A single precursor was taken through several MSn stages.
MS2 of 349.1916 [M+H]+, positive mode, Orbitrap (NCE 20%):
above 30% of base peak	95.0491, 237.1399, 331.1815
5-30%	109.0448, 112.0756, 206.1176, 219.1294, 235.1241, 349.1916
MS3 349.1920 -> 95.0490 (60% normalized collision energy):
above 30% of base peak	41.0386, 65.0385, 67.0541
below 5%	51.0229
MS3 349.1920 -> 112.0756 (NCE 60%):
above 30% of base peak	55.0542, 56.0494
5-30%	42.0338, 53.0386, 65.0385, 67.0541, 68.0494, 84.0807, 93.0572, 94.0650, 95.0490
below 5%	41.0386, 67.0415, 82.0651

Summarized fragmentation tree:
C19H26FN2O3+ -(C13H19FN2O2)-> C6H7O+
C19H26FN2O3+ -(C13H16FNO2)-> C6H10NO+
Question: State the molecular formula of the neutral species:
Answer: C19H25FN2O3
Question: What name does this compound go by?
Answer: N-[(4-fluorophenyl)methyl]-1-(1-hydroxycyclopentanecarbonyl)piperidine-4-carboxamide
Question: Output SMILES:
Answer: O=C(NCc1ccc(F)cc1)C1CCN(C(=O)C2(O)CCCC2)CC1
